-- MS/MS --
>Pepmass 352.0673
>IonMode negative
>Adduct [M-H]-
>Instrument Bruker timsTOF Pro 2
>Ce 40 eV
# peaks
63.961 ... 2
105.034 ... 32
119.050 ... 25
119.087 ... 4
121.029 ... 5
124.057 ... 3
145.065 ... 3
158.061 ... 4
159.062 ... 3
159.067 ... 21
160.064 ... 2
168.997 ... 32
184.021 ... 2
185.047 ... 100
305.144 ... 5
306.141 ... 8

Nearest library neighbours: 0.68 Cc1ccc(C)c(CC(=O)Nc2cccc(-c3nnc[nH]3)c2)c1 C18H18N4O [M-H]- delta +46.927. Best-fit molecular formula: C16H16FNO5S. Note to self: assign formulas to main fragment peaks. 121.029 C7H5O2-; 119.050 C8H7O-; 105.034 C7H5O-. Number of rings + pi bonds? 9. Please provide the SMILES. COc1ccc(CC(=O)O)cc1S(=O)(=O)N(C)c1ccc(F)cc1.
